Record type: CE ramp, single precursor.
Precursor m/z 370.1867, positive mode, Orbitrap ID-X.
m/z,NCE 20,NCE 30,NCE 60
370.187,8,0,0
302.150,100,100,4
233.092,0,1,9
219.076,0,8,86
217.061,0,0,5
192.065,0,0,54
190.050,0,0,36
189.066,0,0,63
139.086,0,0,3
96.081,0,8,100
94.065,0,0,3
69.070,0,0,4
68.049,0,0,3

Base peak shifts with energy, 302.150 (C16H20N3O3+) first, then 96.081 (C6H10N+) at the top of the ramp.
PRECURSOR_TYPE: [M+H]+. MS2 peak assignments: 302.150 C16H20N3O3+, 219.076 C11H11N2O3+, 190.050 C10H8NO3+, 189.066 C10H9N2O2+, 96.081 C6H10N+. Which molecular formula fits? C19H23N5O3. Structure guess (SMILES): C1CCC(n2ccnc2)CN1Cc1nc2cc(OC)c(OC)cc2c(=O)[nH]1.
